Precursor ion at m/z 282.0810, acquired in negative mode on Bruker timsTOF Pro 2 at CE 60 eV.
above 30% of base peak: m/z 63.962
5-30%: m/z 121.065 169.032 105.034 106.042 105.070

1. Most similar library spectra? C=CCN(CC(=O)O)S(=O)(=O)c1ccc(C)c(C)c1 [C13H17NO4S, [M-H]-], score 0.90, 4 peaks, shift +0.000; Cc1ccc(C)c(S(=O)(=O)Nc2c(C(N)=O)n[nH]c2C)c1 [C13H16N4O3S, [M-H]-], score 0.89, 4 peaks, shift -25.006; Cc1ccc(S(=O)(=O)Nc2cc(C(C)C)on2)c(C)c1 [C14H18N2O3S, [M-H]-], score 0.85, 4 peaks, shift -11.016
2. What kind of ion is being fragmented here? [M-H]-
3. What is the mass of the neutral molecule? 283.0878
4. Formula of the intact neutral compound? C13H17NO4S
5. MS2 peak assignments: 169.032 C8H9O2S-, 105.070 C8H9-, 63.962 O2S-
6. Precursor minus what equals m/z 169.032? C5H7NO2
7. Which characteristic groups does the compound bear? carboxylic acid, sulfonamide, benzene ring
8. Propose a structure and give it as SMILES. C=CCN(CC(=O)O)S(=O)(=O)c1ccccc1CC
